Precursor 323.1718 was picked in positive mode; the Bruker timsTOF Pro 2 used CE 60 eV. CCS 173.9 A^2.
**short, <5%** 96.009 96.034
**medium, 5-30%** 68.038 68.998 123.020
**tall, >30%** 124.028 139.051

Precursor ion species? [M+H]+. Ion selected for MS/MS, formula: C15H23N4O4+. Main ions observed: 139.051 C6H7N2O2+; 124.028 C5H4N2O2+; 123.020 C5H3N2O2+; 68.038 C3H4N2+. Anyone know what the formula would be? C15H22N4O4. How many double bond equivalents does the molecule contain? 7. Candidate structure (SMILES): CNC(=O)C12CCOCC1CN(C(=O)c1cnn(C)c1OC)C2.
